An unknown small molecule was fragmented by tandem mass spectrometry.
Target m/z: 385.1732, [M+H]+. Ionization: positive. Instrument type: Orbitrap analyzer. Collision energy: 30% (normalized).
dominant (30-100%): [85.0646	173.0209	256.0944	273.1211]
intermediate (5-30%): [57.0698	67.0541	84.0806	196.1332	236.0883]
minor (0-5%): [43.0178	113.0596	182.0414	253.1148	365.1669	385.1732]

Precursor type [M+H]+; M(neutral) = 385.1732 - 1.0073 = 384.1659 Da.
Taking C19H23F3N2O3 from the 48 candidates at 5 ppm (-0.4 ppm error, RDBE 8).
Candidate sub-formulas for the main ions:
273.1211 C13H16F3N2O+, loss of C6H8O2
256.0944 C13H13F3NO+, loss of C6H11NO2
173.0209 C8H4F3O+, loss of C11H20N2O2
85.0646 C5H9O+, loss of C14H15F3N2O2
67.0541 C5H7+, loss of C14H17F3N2O3
Spectrum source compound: O=C(NC1CCN(C(=O)c2ccccc2C(F)(F)F)CC1)C1CCOCC1, C19H23F3N2O3.
